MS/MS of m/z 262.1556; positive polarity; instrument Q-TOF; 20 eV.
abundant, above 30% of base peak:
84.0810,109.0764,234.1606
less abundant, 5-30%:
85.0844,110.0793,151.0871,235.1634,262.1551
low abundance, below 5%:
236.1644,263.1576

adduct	[M+H-H2O]+
formula	C14H21N3O3
smiles	C(=O)(CC1CCOC1)Nc1cc(C2CCOCC2)[nH]n1
